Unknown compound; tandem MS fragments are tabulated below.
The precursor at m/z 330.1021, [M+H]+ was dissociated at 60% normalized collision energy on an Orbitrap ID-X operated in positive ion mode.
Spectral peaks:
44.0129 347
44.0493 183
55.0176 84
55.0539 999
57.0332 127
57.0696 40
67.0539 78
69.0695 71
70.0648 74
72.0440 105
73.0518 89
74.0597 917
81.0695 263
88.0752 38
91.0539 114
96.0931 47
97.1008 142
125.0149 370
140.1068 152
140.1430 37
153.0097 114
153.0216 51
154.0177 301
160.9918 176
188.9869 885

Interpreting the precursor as [M+H]+ gives M = 330.1021 - 1.0073, i.e. 329.0948 Da.
Neutral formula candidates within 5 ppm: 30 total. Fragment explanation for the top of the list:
C15H21ClNO3P +0.2 ppm, 99%
C16H21Cl2NO2 -0.3 ppm, 99%
C10H18F2N3O5P -1.2 ppm, 97%
C14H17ClFN3O3 +1.8 ppm, 100%
C12H13F2N5O4 +3.8 ppm, 99%
Peak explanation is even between C16H21Cl2NO2 and C14H17ClFN3O3. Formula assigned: C16H21Cl2NO2 (-0.3 ppm, RDBE 6).
Annotated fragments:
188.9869 C8H7Cl2O+, loss of C8H15NO
160.9918 C7H7Cl2+, loss of C9H15NO2
140.1068 C8H14NO+, loss of C8H8Cl2O
125.0149 C7H6Cl+, loss of C9H16ClNO2; chlorobenzyl
81.0695 C6H9+, loss of C10H13Cl2NO2
74.0597 C3H8NO+, loss of C13H14Cl2O
55.0539 C4H7+, loss of C12H15Cl2NO2
44.0493 C2H6N+, loss of C14H16Cl2O2
44.0129 CH2NO+, loss of C15H20Cl2O
Interpreted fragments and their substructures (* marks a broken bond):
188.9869 *C(C)Oc1ccc(Cl)cc1Cl
140.1068 *C(=O)NC1CCCCCC1
81.0695 *CCCCCC*
74.0597 *NC(=O)C(*)C
The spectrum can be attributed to N-cycloheptyl-2-(2,4-dichlorophenoxy)propanamide, C16H21Cl2NO2, CC(Oc1ccc(Cl)cc1Cl)C(=O)NC1CCCCCC1.
